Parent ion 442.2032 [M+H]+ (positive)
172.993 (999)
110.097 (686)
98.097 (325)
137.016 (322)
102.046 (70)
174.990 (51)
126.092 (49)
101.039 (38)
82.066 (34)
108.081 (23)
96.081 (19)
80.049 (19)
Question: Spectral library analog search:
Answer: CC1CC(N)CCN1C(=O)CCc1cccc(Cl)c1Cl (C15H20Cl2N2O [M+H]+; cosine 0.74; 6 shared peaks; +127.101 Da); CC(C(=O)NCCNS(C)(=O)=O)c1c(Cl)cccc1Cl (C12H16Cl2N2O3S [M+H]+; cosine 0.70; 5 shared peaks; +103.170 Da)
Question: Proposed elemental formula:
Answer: C22H33Cl2N3O2
Question: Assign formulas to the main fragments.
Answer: 172.993 C8H7Cl2+; 137.016 C8H6Cl+; 110.097 C7H12N+; 102.046 C8H6+; 98.097 C6H12N+
Question: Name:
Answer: N-[1-(2,4-dichlorophenyl)ethyl]-2-{4-[2-(pyrrolidin-1-yl)ethoxy]piperidin-1-yl}propanamide
Question: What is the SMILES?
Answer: CC(NC(=O)C(C)N1CCC(OCCN2CCCC2)CC1)c1ccc(Cl)cc1Cl
Question: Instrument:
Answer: Bruker timsTOF Pro 2
Question: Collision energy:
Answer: 60 eV
Question: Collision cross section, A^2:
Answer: 198.1
